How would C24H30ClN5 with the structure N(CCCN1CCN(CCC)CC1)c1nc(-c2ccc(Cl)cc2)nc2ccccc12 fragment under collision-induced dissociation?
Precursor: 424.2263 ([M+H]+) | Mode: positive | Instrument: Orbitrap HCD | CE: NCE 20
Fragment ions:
strong (>30%): 424.2262 [C24H31ClN5+]
medium (5-30%): 169.1694 [C10H21N2+] 296.0948 [C17H15ClN3+]
weak (<5%): 99.0913 [C5H11N2+] 167.1536 [C10H19N2+] 241.0517
